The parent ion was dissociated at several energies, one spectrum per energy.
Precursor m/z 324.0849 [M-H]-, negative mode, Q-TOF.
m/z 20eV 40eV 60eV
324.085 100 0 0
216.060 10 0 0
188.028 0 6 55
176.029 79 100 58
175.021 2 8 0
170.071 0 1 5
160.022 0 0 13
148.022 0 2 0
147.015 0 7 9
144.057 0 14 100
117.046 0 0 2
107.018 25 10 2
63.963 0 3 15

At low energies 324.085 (C14H18N3O2S2-) dominates the spectrum; 144.057 (C8H6N3-) does so at high energies.
{"fragments": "216.060 C11H10N3S-; 188.028 C9H6N3S-; 176.029 C8H6N3S-; 144.057 C8H6N3-; 107.018 C3H7O2S-; 63.963 O2S-", "formula": "C14H19N3O2S2", "smiles": "CC(C)S(=O)(=O)CCCSc1nnc(-c2ccccc2)[nH]1"}
